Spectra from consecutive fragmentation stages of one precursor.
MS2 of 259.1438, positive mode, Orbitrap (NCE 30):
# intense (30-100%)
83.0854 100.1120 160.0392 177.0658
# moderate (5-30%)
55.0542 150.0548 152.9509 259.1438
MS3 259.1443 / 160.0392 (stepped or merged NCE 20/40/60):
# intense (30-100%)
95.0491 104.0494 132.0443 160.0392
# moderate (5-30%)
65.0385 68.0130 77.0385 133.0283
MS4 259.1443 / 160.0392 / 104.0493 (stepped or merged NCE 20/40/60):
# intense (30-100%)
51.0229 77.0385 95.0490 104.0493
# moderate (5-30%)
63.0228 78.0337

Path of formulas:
C15H19N2O2+, minus C6H13N gives C9H6NO2+, minus C2O2 gives C7H6N+
Adduct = [M+H-H2O]+
Formula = C15H20N2O3
Smiles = CC(C)(O)C(C)(C)NC(=O)Cc1noc2ccccc12
